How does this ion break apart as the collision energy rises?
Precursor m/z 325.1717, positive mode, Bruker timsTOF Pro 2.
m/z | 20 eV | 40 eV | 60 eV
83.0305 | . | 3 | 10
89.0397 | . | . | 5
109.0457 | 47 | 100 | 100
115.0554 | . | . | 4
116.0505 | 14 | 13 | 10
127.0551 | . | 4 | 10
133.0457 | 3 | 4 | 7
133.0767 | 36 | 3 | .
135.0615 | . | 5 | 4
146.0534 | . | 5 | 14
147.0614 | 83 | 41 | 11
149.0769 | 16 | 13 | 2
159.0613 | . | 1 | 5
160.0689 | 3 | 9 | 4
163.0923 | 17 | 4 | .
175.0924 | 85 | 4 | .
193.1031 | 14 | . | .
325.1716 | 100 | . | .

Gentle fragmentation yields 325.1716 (C20H22FN2O+) as the main ion, while stronger fragmentation makes 109.0457 (C7H6F+) the main ion.
Question: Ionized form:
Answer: [M+H]+
Question: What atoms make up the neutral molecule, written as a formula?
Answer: C20H21FN2O
Question: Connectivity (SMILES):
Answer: N#Cc1ccc(CNCC2(c3ccc(F)cc3)CCOCC2)cc1
